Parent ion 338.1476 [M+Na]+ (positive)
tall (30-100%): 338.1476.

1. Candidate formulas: C8H23FN7O3P (-0.1 ppm), C17H21N3O3 (+0.3 ppm), C14H22FN3O4 (-3.3 ppm), C15H26NO4P (-5.0 ppm); 17 CHNOPSFCl formulas within 5 ppm
2. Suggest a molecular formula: C17H21N3O3
3. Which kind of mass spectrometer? Orbitrap ID-X
4. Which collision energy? 20% (normalized)
